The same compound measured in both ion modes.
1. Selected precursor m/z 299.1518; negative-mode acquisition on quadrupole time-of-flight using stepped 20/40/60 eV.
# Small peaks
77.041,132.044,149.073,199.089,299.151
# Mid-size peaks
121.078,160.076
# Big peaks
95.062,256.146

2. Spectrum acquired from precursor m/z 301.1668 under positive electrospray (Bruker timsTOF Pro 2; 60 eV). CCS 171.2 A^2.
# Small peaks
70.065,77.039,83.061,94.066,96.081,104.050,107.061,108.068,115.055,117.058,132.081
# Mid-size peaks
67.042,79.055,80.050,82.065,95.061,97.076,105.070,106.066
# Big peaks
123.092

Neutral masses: 300.1591 from 299.1518 as [M-H]-, 300.1595 from 301.1668 as [M+H]+.
Provide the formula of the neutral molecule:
C16H20N4O2
Propose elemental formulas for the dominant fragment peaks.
from the [M-H]- precursor, 256.146 C15H18N3O-; 160.076 C10H10NO-; 149.073 C8H9N2O-; 121.078 C7H9N2-; 95.062 C5H7N2-
Name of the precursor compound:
N-[carbamoyl(phenyl)methyl]-2-(3,5-dimethyl-1H-pyrazol-1-yl)propanamide
Elucidated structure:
Cc1cc(C)n(C(C)C(=O)NC(C(N)=O)c2ccccc2)n1
